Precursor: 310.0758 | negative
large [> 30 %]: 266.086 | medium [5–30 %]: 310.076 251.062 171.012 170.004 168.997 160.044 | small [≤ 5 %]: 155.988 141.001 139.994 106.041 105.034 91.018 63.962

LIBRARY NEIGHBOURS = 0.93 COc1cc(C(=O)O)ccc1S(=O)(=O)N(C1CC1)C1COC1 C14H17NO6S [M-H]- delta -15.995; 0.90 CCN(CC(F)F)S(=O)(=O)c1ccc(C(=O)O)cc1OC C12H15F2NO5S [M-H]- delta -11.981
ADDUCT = [M-H]-
CANDIDATE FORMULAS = C14H17NO5S (+1.1 ppm), C16H14N3O2P (+2.3 ppm), C10H16F2N3O4P (-5.1 ppm); 55 CHNOPSFCl formulas within 10 ppm
FORMULA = C14H17NO5S
FRAGMENTS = 266.086 C13H16NO3S-, 170.004 C7H6O3S-, 160.044 C6H10NO2S-
RDBE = 7
SMILES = C=CCN(C1CC1)S(=O)(=O)c1ccc(C(=O)O)cc1OC
INSTRUMENT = Bruker timsTOF Pro 2
COLLISION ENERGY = 20/40/60 eV combined
CCS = 174.8
